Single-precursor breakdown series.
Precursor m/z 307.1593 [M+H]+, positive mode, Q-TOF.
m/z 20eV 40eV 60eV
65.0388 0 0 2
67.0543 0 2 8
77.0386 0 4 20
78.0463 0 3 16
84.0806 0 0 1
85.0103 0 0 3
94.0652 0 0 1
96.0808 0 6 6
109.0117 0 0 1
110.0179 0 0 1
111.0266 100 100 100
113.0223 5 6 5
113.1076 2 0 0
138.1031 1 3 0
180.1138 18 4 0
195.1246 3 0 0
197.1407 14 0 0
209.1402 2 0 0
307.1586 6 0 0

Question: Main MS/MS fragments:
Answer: 197.1407 C9H17N4O+, 180.1138 C9H14N3O+, 111.0266 C6H7S+, 78.0463 C6H6+, 77.0386 C6H5+
Question: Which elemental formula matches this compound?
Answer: C15H22N4OS
Question: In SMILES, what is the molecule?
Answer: Cc1nc(CN2CCCC(NCc3ccc(C)s3)C2)no1
